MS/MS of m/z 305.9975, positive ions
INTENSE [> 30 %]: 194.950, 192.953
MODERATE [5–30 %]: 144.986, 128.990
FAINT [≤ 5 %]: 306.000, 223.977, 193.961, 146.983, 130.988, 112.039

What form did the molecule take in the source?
[M+H]+
Which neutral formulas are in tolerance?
C11H6ClF2NO5 (-0.1 ppm), C9H8ClF4NO2S (+0.6 ppm), C11H7F3NO2PS (+4.9 ppm), C12H7N3O3S2 (-8.7 ppm); 58 CHNOPSFCl formulas within 10 ppm
Formula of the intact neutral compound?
C9H8ClF4NO2S
Which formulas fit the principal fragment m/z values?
192.953 C6H3ClFO2S+, 128.990 C6H3ClF+
Identify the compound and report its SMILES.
O=S(=O)(NCCC(F)(F)F)c1c(F)cccc1Cl
Instrument:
Bruker timsTOF Pro 2
Which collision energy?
20 eV
Collision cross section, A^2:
150.5
